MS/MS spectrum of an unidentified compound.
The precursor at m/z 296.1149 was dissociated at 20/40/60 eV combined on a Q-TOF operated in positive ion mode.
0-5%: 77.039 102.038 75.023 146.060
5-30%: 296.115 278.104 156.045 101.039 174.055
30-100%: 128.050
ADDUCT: [M+H]+
NEUTRAL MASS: 295.1069
NEUTRAL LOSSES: H2O (water) to 278.104
FORMULA: C15H13N5O2
RDBE: 12
SMILES: NC(=O)Cn1ccc(NC(=O)c2nccc3ccccc23)n1
